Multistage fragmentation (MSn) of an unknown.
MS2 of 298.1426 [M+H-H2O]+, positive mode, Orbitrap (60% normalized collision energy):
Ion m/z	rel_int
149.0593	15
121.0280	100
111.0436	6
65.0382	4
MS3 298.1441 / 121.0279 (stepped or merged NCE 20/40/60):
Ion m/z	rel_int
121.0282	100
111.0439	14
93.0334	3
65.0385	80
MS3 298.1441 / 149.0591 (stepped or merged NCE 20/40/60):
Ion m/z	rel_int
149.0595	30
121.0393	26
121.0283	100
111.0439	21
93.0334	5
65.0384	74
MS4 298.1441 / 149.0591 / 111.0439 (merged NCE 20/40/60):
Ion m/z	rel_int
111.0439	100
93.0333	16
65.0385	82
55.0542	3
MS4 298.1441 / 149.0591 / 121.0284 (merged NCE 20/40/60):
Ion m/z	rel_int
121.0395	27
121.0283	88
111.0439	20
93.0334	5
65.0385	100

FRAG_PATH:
C18H20NO3+, minus C11H15NO gives C7H5O2+
C18H20NO3+, minus C9H11NO gives C9H9O2+, minus C3H2 gives C6H7O2+
C18H20NO3+, minus C9H11NO gives C9H9O2+, minus C2H4 gives C7H5O2+
1. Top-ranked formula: C18H21NO4
2. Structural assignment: CCOc1ccc(C(=O)NCC(O)(c2ccco2)C2CC2)cc1
